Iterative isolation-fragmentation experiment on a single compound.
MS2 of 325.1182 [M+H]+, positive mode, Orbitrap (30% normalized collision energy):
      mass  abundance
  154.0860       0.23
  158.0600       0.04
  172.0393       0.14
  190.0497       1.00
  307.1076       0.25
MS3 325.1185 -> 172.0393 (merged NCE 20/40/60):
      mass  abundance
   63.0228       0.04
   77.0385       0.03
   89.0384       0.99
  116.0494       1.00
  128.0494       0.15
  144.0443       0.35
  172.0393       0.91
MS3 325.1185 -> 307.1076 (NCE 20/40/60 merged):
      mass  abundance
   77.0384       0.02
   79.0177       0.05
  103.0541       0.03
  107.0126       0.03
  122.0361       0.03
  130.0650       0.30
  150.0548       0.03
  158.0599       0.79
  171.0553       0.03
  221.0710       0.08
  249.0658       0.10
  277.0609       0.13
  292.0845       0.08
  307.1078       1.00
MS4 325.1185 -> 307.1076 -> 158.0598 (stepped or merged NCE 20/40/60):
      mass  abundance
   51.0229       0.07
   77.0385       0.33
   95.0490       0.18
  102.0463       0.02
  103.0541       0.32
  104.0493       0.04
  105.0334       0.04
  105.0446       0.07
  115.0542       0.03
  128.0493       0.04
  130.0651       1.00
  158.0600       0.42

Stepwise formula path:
C18H17N2O4+ -(C8H11NO2)-> C10H6NO2+
C18H17N2O4+ -(H2O)-> C18H15N2O3+
{"formula": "C18H16N2O4", "smiles": "COc1ccc(NC(=O)c2c[nH]c3ccccc3c2=O)c(OC)c1"}
